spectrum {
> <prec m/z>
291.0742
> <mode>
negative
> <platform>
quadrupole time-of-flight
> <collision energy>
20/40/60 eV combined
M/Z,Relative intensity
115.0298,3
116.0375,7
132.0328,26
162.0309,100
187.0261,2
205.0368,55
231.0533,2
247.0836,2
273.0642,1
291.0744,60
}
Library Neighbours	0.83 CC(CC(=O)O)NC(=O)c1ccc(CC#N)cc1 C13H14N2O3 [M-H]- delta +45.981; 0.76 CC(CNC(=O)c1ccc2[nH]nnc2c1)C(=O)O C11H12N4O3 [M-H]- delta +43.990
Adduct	[M-H]-
Candidate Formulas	C12H12N4O5 (+2.4 ppm), C8H16F3N2O4P (+5.1 ppm), C8H18ClFN2O6 (-7.8 ppm); 47 CHNOPSFCl formulas within 10 ppm
Formula	C12H12N4O5
Smiles	CC(CC(=O)O)NC(=O)c1n[nH]c2ccc([N+](=O)[O-])cc12
